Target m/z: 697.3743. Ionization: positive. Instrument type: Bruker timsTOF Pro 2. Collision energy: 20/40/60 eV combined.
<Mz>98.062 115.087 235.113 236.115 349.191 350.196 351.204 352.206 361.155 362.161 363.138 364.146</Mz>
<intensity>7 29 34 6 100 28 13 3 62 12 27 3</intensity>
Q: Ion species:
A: [2M+H]+
Q: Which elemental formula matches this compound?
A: C22H24N2O2
Q: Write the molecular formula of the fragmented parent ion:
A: C44H49N4O4+
Q: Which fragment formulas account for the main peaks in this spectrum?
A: 349.191 C22H25N2O2+, 235.113 C17H15O+, 115.087 C5H11N2O+, 98.062 C5H8NO+
Q: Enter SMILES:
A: O=C1CCC(NC(=O)CCCc2ccc3c(c2)-c2ccccc2C3)CN1
